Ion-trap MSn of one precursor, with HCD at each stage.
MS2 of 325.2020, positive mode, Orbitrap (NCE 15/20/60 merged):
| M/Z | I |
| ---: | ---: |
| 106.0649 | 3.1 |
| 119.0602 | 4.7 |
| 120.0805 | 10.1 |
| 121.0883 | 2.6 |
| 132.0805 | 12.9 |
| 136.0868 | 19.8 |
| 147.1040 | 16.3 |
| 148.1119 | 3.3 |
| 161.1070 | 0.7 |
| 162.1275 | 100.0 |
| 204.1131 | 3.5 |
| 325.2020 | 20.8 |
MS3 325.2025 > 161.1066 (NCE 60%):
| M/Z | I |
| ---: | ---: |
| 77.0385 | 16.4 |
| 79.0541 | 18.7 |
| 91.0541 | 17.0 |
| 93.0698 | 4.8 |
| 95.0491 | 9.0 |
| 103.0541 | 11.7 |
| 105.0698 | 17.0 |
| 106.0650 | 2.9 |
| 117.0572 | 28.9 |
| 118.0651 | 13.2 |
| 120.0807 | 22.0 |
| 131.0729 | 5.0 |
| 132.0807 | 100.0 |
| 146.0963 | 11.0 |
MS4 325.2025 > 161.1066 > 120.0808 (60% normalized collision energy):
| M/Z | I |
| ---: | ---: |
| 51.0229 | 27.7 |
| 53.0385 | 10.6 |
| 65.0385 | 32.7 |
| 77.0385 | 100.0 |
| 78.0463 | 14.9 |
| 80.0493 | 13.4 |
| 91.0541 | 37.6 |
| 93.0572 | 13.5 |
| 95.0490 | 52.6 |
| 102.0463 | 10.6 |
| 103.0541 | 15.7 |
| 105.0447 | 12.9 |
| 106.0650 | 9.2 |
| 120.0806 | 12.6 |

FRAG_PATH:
C19H25N4O+ -(C9H12N2O)-> C10H13N2+ -(C2H3N)-> C8H10N+
adduct: [M+H]+
formula: C19H24N4O
smiles: CCC(Nc1ccc(C)cc1C)C(=O)NN=Cc1cccc(C)n1
name: 2-(2,4-dimethylanilino)-N'-[(6-methyl-2-pyridinyl)methylene]butanohydrazide
